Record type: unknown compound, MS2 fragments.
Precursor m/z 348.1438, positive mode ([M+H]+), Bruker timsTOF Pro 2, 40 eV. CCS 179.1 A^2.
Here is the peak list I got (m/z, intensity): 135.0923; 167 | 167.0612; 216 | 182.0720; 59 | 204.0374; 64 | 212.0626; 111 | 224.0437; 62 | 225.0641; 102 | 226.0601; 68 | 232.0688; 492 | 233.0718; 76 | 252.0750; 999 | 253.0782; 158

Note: [M+H]+ assumed; M = 348.1438 - 1.0073 = 347.1365 Da.
For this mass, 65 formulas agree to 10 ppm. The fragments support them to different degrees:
C12H22FN7S2 +0.9 ppm, 79%
C17H16F3N5 +2.1 ppm, 97%
C9H20F3N7O2S +4.0 ppm, 91%
C14H23ClFN5S +5.3 ppm, 79%
The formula C17H16F3N5 best accounts for the observed fragments, at +2.1 ppm and RDBE 11.
Peak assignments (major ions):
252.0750 C12H9F3N3+, loss of C5H8N2
232.0688 C12H8F2N3+, loss of C5H9FN2
226.0601 C10H7F3N3+, loss of C7H10N2
225.0641 C11H8F3N2+, loss of C6H9N3
212.0626 C12H7FN3+, loss of C5H10F2N2
167.0612 C11H7N2+, loss of C6H10F3N3
135.0923 C8H11N2+, loss of C9H6F3N3
Annotated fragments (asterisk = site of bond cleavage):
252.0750 *C1CN(c2nc(C(F)(F)F)nc3ccccc23)C1
135.0923 *CC(C*)n1nc(C)cc1C
Matched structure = 4-[3-(3,5-dimethyl-1H-pyrazol-1-yl)azetidin-1-yl]-2-(trifluoromethyl)quinazoline, C17H16F3N5, Cc1cc(C)n(C2CN(c3nc(C(F)(F)F)nc4ccccc34)C2)n1
